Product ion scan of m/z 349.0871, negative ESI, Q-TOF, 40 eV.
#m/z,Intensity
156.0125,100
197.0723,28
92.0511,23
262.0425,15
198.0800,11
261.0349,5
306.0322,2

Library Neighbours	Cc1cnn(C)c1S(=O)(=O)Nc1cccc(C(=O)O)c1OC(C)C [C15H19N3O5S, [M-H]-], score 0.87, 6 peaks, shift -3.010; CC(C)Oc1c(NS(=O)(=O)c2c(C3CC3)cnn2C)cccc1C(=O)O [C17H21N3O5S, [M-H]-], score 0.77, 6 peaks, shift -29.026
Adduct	[M-H]-
Neutral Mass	350.0936
Formula	C16H18N2O5S
Precursor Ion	C16H17N2O5S-
Smiles	Cc1ccc(S(=O)(=O)Nc2cccc(C(=O)O)c2OC(C)C)cn1
